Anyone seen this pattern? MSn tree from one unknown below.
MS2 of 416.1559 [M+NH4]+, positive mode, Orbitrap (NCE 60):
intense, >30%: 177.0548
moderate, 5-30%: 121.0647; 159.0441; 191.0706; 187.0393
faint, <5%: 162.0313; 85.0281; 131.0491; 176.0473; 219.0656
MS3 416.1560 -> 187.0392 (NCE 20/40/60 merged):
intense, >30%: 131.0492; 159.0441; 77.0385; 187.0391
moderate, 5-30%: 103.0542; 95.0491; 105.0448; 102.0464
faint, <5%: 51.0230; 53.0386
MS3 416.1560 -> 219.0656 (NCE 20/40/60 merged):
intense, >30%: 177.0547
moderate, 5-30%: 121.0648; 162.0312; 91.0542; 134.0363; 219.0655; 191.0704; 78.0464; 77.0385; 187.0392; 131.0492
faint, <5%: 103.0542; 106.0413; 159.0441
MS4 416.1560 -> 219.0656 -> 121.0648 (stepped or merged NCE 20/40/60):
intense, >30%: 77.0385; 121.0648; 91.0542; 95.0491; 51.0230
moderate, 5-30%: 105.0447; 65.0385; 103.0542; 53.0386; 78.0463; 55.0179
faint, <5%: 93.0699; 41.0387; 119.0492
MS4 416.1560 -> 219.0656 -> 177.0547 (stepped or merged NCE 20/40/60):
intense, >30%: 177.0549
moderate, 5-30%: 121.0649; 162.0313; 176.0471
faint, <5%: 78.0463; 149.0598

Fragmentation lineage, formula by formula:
C18H26NO10+ -(C7H19NO7)-> C11H7O3+
C18H26NO10+ -(C6H15NO6)-> C12H11O4+ -(C4H2O3)-> C8H9O+
C18H26NO10+ -(C6H15NO6)-> C12H11O4+ -(C2H2O)-> C10H9O3+
FORMULA	C18H22O10
SMILES	COc1cc2occc2c(OC2OC(CO)C(O)C(O)C2O)c1CCC(=O)O
